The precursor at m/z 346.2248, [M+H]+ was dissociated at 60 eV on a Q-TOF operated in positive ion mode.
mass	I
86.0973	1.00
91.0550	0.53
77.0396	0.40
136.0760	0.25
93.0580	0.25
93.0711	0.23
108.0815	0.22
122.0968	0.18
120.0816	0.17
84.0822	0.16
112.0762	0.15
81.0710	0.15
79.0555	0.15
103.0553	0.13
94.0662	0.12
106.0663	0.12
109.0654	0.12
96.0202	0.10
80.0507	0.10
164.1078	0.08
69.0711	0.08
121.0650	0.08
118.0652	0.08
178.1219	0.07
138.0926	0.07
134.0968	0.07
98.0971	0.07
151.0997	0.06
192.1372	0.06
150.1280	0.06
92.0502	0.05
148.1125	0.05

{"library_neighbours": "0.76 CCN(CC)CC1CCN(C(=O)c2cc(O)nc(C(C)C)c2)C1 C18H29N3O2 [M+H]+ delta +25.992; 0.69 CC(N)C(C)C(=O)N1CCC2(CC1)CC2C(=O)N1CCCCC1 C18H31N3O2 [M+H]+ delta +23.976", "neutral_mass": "345.2165", "formula": "C18H27N5O2", "precursor_ion": "C18H28N5O2+", "fragments": "136.0760 C8H10NO+; 93.0580 C6H7N+; 91.0550 C7H7+; 86.0973 C5H12N+; 77.0396 C6H5+", "smiles": "CCn1nncc1C(=O)N1CCC2(CC1)CC2C(=O)N1CCCCC1"}
